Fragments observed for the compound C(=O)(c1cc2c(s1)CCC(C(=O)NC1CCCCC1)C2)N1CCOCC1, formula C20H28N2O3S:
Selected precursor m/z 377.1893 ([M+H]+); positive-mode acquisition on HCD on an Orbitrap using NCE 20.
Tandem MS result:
mz=100.1118 int=61
mz=114.0547 int=83
mz=250.0896 int=37
mz=290.1207 int=132
mz=295.1110 int=145
mz=377.1884 int=999
